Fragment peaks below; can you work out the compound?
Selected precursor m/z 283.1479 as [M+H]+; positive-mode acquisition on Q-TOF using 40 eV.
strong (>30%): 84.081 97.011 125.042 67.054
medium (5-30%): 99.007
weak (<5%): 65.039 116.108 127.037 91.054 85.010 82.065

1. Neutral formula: C14H22N2O2S
2. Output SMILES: COC1(CNC(=O)NCC(C)c2ccsc2)CCC1
3. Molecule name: 3-[(1-methoxycyclobutyl)methyl]-1-[2-(thiophen-3-yl)propyl]urea
